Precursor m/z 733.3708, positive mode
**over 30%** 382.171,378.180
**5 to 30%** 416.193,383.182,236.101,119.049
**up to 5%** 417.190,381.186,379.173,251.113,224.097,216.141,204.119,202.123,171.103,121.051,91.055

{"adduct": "[2M+Na]+", "formula": "C20H25N3O3", "precursor_ion": "C40H50N6NaO6+", "smiles": "Cc1cccc(C(=O)N2CCCCC2c2nnc(C3CCOCC3)o2)c1", "name": "1-(3-methylbenzoyl)-2-[5-(oxan-4-yl)-1,3,4-oxadiazol-2-yl]piperidine", "instrument": "Bruker timsTOF Pro 2", "collision_energy": "60 eV", "ccs": "279.1"}
